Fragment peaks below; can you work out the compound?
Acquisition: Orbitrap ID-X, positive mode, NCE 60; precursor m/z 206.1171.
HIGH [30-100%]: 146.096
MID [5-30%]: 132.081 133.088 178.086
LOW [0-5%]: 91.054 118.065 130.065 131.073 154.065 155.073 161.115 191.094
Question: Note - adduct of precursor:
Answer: [M+H]+
Question: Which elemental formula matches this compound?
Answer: C12H15NO2
Question: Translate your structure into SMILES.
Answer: CN1CCCc2cc(CC(=O)O)ccc21
